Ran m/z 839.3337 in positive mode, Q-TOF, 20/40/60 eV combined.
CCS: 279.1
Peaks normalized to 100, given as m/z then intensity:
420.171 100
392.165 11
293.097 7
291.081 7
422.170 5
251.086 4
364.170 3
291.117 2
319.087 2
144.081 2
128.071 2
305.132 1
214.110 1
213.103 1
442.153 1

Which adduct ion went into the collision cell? [2M+H]+. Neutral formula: C19H25N5O4S. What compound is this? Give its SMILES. Cc1c(C(=O)N2CCOCC2C)nnn1-c1cccc2c1CCN(S(C)(=O)=O)C2.
